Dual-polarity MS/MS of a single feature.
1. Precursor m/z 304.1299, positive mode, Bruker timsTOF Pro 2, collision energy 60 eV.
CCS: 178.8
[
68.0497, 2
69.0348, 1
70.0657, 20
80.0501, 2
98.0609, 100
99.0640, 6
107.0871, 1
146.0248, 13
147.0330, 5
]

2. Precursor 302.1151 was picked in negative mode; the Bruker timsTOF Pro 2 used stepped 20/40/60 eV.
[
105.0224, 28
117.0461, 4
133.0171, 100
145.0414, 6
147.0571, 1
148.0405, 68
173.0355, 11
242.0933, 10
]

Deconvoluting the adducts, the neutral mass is 303.1226 from 304.1299 as [M+H]+; 303.1224 from 302.1151 as [M-H]-.
FORMULA	C15H17N3O4
FRAGMENTS	from the [M-H]- precursor, 242.0933 C13H12N3O2-; 173.0355 C9H5N2O2-; 148.0405 C8H6NO2-; 133.0171 C7H3NO2-; 105.0224 C6H3NO-
SMILES	COc1cc(C#N)ccc1OCC(=O)NC1CC(=O)N(C)C1
NAME	2-(4-cyano-2-methoxyphenoxy)-N-(1-methyl-5-oxopyrrolidin-3-yl)acetamide
